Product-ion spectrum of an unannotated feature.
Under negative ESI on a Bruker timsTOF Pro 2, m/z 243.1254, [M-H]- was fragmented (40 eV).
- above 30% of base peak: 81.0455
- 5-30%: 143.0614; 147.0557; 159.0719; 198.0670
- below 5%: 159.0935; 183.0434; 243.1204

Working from [M-H]-: M = 243.1254 + 1.0073 = 244.1327 Da.
For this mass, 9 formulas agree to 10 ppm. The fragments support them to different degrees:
C13H16N4O +1.1 ppm, 97%
C10H17FN4O2 -3.6 ppm, 82%
C11H21N2O2P -5.7 ppm, 84%
C12H21ClN2O -6.4 ppm, 81%
C8H16F4N4 +6.4 ppm, 27%
C13H16N4O explains the most fragment signal, so it is taken as the formula (+1.1 ppm, 8 rings plus double bonds).
Reading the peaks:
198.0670 C11H8N3O-, loss of dimethylamine or ethylamine (C2H7N)
147.0557 C8H7N2O-, loss of C5H8N2
143.0614 C9H7N2-, loss of C4H8N2O
81.0455 C4H5N2-, loss of C9H10N2O
Which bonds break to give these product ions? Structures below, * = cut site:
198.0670 *c1ccccc1NC(=O)c1cc(C)n[nH]1
81.0455 *c1cc(C)n[nH]1
Result: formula C13H16N4O, SMILES Cc1cc(C(=O)Nc2ccccc2N(C)C)[nH]n1
